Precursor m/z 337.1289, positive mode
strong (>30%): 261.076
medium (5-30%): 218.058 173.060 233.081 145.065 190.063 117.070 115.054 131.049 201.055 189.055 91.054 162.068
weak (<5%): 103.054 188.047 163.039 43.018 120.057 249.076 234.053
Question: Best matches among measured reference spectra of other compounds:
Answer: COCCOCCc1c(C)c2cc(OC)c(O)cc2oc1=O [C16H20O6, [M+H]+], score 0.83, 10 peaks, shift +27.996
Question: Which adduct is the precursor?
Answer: [M+H]+
Question: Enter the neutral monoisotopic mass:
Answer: 336.1209
Question: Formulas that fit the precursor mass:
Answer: C12H17N8O2P (+1.2 ppm), C9H22ClFN4O6 (+1.3 ppm), C17H20O7 (+2.1 ppm); 35 CHNOPSFCl formulas within 5 ppm
Question: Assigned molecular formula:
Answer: C17H20O7
Question: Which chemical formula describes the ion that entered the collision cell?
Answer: C17H21O7+
Question: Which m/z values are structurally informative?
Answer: 91.054 = benzyl/tropylium
Question: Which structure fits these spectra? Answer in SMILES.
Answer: COCCOCCc1c(C)c2cc(OC)c(O)c(C=O)c2oc1=O
Question: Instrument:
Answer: Orbitrap ID-X, MSn scans merged into one pseudo-MS2
Question: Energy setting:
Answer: NCE 15/20/40/60 merged
